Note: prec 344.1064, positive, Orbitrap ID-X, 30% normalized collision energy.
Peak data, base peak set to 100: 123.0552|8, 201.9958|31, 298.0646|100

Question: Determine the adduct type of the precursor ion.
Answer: [M+H]+
Question: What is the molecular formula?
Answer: C17H17N3O3S
Question: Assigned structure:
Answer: c1(C(=O)Nc2sc3ccccc3c2C(=O)OCC)c(C)cnn1C
